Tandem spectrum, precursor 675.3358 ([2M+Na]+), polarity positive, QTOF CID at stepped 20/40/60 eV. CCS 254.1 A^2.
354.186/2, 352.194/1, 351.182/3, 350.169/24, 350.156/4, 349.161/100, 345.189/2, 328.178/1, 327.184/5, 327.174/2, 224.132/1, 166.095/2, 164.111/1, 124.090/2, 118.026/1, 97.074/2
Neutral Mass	326.1743
Formula	C18H22N4O2
Smiles	CC(NC(=O)Nc1cnc(-c2ccccc2)nc1)C1CCOCC1
